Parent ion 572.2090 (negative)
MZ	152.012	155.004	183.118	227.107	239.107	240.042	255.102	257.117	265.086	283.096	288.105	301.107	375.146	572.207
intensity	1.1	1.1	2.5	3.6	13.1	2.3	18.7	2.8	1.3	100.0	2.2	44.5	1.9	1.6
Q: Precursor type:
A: [M-H]-
Q: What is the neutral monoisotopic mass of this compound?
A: 573.2185
Q: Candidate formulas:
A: C34H36FNO2S2 (-1.5 ppm), C27H36N5O5PS (-2.1 ppm), C26H29F2N7O6 (+2.7 ppm), C28H42Cl2FN3S2 (-3.2 ppm), C33H35NO6S (-3.9 ppm); 254 CHNOPSFCl formulas within 5 ppm
Q: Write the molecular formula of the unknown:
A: C33H35NO6S
Q: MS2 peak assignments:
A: 283.096 C17H15O4-, 255.102 C16H15O3-, 239.107 C16H15O2-
Q: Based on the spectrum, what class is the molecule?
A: Benzenoids > Benzene and substituted derivatives > Anilides
Q: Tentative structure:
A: CC(C)c1ccccc1Cc1cc(C(=O)Nc2ccc(S(=O)(=O)c3ccccc3C(C)(C)C)cc2)c(O)c(O)c1O
Q: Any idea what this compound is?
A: TW-37
Q: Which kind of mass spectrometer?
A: Orbitrap ID-X
Q: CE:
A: NCE 45
